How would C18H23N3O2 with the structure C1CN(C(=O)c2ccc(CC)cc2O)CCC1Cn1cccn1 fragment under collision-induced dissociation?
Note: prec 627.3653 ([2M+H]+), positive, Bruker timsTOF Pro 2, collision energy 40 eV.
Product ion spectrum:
+++ [over 30%]	149.060; 166.135; 314.188
++ [5 to 30%]	98.097
CCS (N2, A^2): 244.9
